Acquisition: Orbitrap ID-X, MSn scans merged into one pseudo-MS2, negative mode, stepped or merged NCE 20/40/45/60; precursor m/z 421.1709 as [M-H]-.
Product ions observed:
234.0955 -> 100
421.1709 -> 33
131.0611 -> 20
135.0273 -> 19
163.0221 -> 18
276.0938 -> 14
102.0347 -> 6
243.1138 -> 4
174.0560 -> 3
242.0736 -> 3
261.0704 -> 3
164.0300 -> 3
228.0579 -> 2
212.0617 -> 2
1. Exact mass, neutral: 422.1776
2. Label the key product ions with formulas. 276.0938 C14H16N2O2S-; 234.0955 C13H16NOS-; 163.0221 C9H7OS-; 135.0273 C8H7S-; 131.0611 C8H7N2-
3. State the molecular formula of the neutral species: C23H26N4O2S
4. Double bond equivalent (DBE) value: 13
5. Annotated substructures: amide, benzene ring, pyrrolidine, thiophene, imidazole
6. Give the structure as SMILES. c1cccc2nc(CNC(=O)C3CCc4sc(C(=O)N5CCCC5)cc4C3)n(C)c12
